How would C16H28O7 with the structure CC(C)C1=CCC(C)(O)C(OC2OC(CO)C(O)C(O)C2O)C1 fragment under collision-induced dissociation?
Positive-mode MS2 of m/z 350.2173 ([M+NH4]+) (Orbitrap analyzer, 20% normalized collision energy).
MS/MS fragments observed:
|ProductMz|norm. int.|
|---|---|
|85.0282|6|
|93.0699|3|
|95.0856|4|
|109.1011|3|
|127.0390|3|
|135.1170|61|
|145.0497|8|
|153.1276|100|
